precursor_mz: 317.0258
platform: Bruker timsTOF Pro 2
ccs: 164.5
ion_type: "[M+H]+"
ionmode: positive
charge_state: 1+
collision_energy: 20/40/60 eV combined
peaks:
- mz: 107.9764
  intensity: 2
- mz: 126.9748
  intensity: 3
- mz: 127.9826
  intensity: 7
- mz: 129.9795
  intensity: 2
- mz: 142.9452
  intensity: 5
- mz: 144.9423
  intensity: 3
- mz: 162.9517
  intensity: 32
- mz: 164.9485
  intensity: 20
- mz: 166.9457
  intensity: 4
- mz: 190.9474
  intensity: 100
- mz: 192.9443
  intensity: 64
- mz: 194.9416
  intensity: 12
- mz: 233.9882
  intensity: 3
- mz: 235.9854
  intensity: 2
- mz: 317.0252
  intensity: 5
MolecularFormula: C13H11Cl2FN2O2. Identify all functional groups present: amide; benzene ring; aryl fluoride; aryl chloride. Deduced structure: Cc1cc(CN(C)C(=O)c2cc(F)c(Cl)cc2Cl)no1. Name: 2,4-dichloro-5-fluoro-N-methyl-N-[(5-methyl-1,2-oxazol-3-yl)methyl]benzamide.
